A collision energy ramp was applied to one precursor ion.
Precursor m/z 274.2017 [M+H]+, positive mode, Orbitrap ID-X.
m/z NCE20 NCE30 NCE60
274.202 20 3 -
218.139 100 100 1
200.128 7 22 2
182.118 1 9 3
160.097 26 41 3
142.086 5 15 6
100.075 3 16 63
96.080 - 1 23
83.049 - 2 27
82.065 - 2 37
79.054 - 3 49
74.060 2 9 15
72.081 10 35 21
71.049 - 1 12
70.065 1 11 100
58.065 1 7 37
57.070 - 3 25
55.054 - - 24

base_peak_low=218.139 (C10H20NO4+); base_peak_high=70.065 (C4H8N+)
Fragment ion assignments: 218.139 C10H20NO4+; 200.128 C10H18NO3+; 160.097 C7H14NO3+; 142.086 C7H12NO2+; 100.075 C5H10NO+; 96.080 C6H10N+; 83.049 C5H7O+; 82.065 C5H8N+. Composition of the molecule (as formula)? C14H27NO4. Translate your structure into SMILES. C1(CCN)CC(CC(=O)OC(C)(C)C)OC(C)(C)O1.
